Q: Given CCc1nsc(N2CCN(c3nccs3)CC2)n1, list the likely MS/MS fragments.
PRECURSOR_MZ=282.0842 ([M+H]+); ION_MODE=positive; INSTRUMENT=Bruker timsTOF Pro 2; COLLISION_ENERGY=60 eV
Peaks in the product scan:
mz,intensity
153.048,50
142.974,38
139.034,16
127.033,100
113.017,49
111.002,47
101.018,65
100.022,69
98.007,21
88.021,38
86.006,33
67.041,17
CCS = 164.7
